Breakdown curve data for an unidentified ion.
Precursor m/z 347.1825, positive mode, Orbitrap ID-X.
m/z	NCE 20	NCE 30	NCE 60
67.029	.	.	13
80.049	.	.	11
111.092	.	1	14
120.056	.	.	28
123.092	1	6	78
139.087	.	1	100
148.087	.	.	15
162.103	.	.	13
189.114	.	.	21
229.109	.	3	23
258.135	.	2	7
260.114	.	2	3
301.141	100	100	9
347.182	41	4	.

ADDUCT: [M+H]+
FRAGMENTS: 301.141 C14H17N6O2+, 111.092 C6H11N2+, 80.049 C5H6N+
FORMULA: C16H22N6O3
SMILES: CCOCCn1c(-n2nc(C)c(C)c2C)nc2c1c(=O)[nH]c(=O)n2C
